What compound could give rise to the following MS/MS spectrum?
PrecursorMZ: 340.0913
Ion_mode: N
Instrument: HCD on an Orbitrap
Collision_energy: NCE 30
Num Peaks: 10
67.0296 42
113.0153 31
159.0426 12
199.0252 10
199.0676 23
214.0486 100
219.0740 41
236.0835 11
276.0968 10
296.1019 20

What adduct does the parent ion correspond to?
[M-H]-
Monoisotopic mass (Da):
341.0987
What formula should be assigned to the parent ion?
C15H13F3N3O3-
Base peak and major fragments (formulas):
296.1019 C14H13F3N3O-; 214.0486 C10H7F3NO-; 199.0252 C9H4F3NO-; 159.0426 C8H6F3-; 67.0296 C3H3N2-
What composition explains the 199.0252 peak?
C9H4F3NO-
Determine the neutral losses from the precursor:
CO2 (carbon dioxide) to 296.1019
Candidate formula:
C15H14F3N3O3
Calculate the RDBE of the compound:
9
Present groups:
carboxylic acid, amide, benzene ring, pyrazole, trifluoromethyl
In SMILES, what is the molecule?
CN(Cc1ccccc1C(F)(F)F)C(=O)Cn1cc(C(=O)O)cn1
